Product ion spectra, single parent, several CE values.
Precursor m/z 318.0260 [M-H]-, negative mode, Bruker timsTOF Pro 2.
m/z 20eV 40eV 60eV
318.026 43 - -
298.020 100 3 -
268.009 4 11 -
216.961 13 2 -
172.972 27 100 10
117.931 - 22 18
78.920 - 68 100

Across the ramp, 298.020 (C11H13BrN3O2-) is the base peak at the low end and 78.920 (Br-) at the high end.
{"fragments": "298.020 C11H13BrN3O2-, 268.009 C10H11BrN3O-, 172.972 C5H6BrN2-, 78.920 Br-", "formula": "C11H15BrFN3O2", "name": "[(2S,4S)-1-(4-bromo-3-ethyl-1H-pyrazole-5-carbonyl)-4-fluoropyrrolidin-2-yl]methanol", "smiles": "FC1CC(CO)N(C(=O)c2[nH]nc(CC)c2Br)C1"}
